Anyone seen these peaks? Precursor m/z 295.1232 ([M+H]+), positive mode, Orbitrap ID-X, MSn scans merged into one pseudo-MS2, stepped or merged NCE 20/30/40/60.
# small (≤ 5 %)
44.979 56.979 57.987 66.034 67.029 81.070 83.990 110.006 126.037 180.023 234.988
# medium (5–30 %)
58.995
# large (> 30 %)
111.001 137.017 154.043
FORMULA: C13H18N4O2S
RDBE: 7
SMILES: OC1CCC(NC(=O)NCc2cn3ccsc3n2)CC1
